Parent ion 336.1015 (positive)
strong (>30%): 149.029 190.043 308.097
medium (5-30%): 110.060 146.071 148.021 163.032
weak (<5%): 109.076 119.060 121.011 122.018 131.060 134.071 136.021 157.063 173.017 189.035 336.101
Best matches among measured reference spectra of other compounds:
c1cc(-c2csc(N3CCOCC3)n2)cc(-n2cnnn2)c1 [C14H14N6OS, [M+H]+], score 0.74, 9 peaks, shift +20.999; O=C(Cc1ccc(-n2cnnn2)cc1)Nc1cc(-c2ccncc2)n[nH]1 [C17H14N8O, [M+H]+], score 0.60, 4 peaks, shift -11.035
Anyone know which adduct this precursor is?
[M+H]+
Top-ranked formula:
C16H13N7S
Q: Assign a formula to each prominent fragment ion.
190.043 C9H8N3S+
Rings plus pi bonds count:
14
Give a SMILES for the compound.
Cc1cccnc1Nc1nc(-c2cccc(-n3cnnn3)c2)cs1
Instrument:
Orbitrap ID-X, MSn scans merged into one pseudo-MS2
Collision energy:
NCE 15/20/40/60 merged
